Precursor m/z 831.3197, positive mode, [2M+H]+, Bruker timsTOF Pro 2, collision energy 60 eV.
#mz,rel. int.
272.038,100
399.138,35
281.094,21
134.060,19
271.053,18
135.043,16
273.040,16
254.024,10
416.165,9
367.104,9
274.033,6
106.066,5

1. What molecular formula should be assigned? C21H25N3O4S
2. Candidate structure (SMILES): COCC1(CO)CCN(C(=O)c2cccnc2SCc2ccc(C(N)=O)cc2)C1
